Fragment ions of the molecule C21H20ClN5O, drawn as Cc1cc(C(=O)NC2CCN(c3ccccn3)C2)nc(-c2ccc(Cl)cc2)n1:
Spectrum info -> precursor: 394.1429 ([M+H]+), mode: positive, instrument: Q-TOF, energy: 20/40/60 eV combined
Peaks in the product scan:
Tall (> 30 %): m/z 147.0921,394.1443
Medium (5–30 %): m/z 78.0344,107.0609,119.0611,132.0685,138.0109,145.0764,190.0978,203.0375,205.0528
Short (≤ 5 %): m/z 131.0613
